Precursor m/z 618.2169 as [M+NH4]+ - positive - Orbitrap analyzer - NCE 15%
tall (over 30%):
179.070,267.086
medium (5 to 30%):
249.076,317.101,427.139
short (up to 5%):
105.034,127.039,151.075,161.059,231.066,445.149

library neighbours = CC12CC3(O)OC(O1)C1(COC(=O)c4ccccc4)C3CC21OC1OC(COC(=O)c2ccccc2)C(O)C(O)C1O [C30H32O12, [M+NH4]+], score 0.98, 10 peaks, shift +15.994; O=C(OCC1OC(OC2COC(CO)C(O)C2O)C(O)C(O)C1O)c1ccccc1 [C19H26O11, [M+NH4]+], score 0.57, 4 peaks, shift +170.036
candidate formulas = C28H22F6N8O (+1.7 ppm), C30H32O13 (-2.0 ppm), C17H38FN6O10PS2 (+3.0 ppm), C31H27F2N6O3P (-3.3 ppm), C17H33F5N2O15 (+4.9 ppm); 421 CHNOPSFCl formulas within 5 ppm
formula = C30H32O13
class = Lipids and lipid-like molecules > Prenol lipids
np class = Terpenoids; Monoterpenoids; Pinane monoterpenoids
name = Benzoyloxypaeoniflorin
smiles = CC12CC3(O)OC(O1)C1(COC(=O)c4ccc(O)cc4)C3CC21OC1OC(COC(=O)c2ccccc2)C(O)C(O)C1O
reported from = Paeonia suffruticosa, Paeonia delavayi
